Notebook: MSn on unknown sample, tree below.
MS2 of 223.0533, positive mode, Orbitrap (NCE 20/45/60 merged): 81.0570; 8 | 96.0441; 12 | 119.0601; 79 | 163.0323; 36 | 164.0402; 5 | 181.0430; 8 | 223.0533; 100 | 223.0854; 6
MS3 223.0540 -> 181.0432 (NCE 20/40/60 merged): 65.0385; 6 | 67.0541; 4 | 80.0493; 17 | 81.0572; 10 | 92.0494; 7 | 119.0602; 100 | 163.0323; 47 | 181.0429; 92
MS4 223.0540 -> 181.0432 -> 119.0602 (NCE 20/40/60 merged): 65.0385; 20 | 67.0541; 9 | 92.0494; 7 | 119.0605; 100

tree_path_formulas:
C10H11N2O2S+ -(C2H2O)-> C8H9N2OS+ -(CH2OS)-> C7H7N2+
State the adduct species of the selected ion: [M+H]+. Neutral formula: C10H10N2O2S. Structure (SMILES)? Cc1cc(C)c2c(N)c(C(=O)O)sc2n1.
